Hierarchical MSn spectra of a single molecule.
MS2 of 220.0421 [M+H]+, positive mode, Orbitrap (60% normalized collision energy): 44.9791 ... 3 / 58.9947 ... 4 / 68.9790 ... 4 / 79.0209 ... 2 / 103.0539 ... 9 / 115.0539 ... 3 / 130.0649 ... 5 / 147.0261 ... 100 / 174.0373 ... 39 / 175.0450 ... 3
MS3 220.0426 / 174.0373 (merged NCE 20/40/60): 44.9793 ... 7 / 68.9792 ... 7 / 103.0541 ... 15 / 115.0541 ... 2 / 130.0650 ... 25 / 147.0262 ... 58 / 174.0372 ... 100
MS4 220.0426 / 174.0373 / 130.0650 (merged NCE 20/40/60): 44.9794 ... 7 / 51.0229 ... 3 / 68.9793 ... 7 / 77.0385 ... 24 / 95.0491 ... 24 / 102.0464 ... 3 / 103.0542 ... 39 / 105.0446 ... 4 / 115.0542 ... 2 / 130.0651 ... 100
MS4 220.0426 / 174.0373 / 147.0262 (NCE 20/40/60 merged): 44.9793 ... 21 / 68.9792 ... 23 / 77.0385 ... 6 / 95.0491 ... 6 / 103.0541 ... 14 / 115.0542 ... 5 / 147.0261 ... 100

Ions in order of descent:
C11H10NO2S+, minus CH2O2 gives C10H8NS+, minus CS gives C9H8N+
C11H10NO2S+, minus CH2O2 gives C10H8NS+, minus CHN gives C9H7S+
FORMULA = C11H9NO2S
SMILES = c1ccccc1-c1ncsc1CC(=O)O
